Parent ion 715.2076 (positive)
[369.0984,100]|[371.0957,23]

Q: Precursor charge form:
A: [2M+Na]+
Q: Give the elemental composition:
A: C18H19ClN2O3
Q: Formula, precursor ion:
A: C36H38Cl2N4NaO6+
Q: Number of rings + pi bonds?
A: 10
Q: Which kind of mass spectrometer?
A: Bruker timsTOF Pro 2
Q: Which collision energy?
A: stepped 20/40/60 eV
Q: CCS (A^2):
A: 252.6
